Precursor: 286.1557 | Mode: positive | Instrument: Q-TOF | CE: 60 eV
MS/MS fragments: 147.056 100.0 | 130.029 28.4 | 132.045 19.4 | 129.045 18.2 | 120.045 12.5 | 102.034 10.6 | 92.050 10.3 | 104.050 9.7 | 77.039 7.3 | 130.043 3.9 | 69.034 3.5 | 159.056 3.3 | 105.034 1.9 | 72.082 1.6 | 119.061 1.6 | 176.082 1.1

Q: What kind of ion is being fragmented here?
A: [M+H]+
Q: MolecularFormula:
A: C16H19N3O2
Q: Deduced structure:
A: c1(CN(C(=O)C2CC2)C(C)C)nc2ccccc2c(=O)[nH]1
